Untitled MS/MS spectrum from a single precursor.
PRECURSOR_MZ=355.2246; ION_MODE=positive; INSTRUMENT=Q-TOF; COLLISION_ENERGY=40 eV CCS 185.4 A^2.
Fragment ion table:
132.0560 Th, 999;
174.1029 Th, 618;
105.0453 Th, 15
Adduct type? [M+H]+
What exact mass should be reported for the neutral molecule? 354.2168
What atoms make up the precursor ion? C19H27N6O+
Annotated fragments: 174.1029 C10H12N3+, 132.0560 C7H6N3+
Looking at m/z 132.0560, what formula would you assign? C7H6N3+
So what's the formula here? C19H26N6O
From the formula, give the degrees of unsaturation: 10
Structure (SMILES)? CCn1ccnc1C1OCCC1NCc1cnc2c(cnn2C(C)C)c1
